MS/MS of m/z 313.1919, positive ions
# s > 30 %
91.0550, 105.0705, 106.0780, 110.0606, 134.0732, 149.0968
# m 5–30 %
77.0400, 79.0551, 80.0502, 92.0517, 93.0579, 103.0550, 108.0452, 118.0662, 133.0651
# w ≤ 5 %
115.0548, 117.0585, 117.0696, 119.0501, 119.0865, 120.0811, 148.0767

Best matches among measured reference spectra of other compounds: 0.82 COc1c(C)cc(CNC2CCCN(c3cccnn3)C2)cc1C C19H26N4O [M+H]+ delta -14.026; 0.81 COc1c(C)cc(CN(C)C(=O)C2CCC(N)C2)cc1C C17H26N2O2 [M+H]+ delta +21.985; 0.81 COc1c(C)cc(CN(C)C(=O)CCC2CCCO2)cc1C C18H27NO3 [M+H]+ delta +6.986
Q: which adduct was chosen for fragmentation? [M+H]+
Which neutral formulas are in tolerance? C19H24N2O2 (+2.7 ppm), C18H29ClO2 (-3.2 ppm), C11H29ClN6S (-5.3 ppm), C13H29ClN2O4 (+9.7 ppm); 25 CHNOPSFCl formulas within 10 ppm
Which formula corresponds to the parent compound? C19H24N2O2
What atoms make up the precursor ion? C19H25N2O2+
Give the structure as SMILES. COc1c(C)cc(CNC2CCOC2c2cccnc2)cc1C
Instrument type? Bruker timsTOF Pro 2
Which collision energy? 60 eV
CCS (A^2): 168.1
